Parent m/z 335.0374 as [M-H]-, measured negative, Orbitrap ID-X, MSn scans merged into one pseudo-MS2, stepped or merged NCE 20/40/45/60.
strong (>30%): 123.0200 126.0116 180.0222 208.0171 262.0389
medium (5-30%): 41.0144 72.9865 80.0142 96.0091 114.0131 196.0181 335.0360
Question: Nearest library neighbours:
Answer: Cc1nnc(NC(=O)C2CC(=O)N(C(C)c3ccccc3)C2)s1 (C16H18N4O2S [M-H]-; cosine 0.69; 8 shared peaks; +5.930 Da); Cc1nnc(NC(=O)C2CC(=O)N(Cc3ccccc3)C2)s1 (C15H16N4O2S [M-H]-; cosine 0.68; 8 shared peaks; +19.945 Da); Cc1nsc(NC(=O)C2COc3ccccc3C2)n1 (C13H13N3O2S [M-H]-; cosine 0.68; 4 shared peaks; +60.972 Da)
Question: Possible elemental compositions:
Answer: C14H13ClN4O2S (-0.3 ppm), C9H18FO8PS (+0.8 ppm), C10H12N2O11 (+1.7 ppm), C9H17ClO11 (-3.8 ppm); 62 CHNOPSFCl formulas within 5 ppm
Question: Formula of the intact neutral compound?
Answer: C14H13ClN4O2S
Question: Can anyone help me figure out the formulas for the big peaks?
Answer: 208.0171 C10H7ClNO2-; 196.0181 C7H6N3O2S-; 180.0222 C9H7ClNO-; 126.0116 C6H5ClN-; 123.0200 C5H3N2O2-; 114.0131 C3H4N3S-; 96.0091 C4H2NO2-; 80.0142 C4H2NO-
Question: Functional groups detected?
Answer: amide; lactam; benzene ring; aryl chloride
Question: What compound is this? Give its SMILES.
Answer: c1(Cl)ccc(N2CC(C(=O)Nc3nnc(C)s3)CC2=O)cc1
